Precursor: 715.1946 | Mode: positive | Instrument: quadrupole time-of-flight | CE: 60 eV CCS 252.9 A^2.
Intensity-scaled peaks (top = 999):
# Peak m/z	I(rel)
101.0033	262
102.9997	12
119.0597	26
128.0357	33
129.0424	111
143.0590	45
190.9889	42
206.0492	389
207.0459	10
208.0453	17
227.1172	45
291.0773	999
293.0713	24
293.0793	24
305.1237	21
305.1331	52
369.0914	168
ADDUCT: [2M+Na]+
FORMULA: C14H22N2O4S2
RDBE: 5
SMILES: COC(CS(=O)(=O)Nc1ccccc1N=S(C)(C)=O)C1CC1
